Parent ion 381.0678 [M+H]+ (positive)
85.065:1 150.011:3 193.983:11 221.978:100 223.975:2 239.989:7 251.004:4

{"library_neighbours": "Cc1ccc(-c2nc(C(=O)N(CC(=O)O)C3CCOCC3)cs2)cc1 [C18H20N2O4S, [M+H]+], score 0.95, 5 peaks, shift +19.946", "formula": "C17H17ClN2O4S", "fragments": "251.004 C11H8ClN2OS+, 221.978 C10H5ClNOS+, 193.983 C9H5ClNS+", "rdbe": "10", "groups": "carboxylic acid, amide, benzene ring, thiazole, aryl chloride", "smiles": "O=C(O)CN(C(=O)c1csc(-c2ccc(Cl)cc2)n1)C1CCOCC1", "name": "2-{1-[2-(4-chlorophenyl)-1,3-thiazol-4-yl]-N-(oxan-4-yl)formamido}acetic acid", "instrument": "Bruker timsTOF Pro 2", "collision_energy": "40 eV", "ccs": "188.9"}
